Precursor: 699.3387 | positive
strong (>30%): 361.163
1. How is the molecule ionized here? [2M+Na]+
2. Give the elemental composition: C19H22N4O2
3. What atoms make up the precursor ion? C38H44N8NaO4+
4. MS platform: Bruker timsTOF Pro 2
5. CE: 20 eV
6. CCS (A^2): 264.1
